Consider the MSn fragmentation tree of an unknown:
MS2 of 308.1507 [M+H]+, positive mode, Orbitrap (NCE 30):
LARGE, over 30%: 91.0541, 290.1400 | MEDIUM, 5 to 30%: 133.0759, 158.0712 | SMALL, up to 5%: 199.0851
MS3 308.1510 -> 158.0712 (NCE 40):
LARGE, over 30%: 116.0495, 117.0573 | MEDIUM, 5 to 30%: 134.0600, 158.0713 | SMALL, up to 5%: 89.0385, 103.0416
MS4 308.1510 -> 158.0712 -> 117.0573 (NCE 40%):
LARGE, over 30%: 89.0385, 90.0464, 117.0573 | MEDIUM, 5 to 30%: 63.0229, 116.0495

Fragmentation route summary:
C17H18N5O+ -(C8H10N2O)-> C9H8N3+ -(CHN2)-> C8H7N+
Give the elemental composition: C17H17N5O
State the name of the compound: Ogerin
Top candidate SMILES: Nc1nc(NCc2ccccc2)nc(-c2ccccc2CO)n1
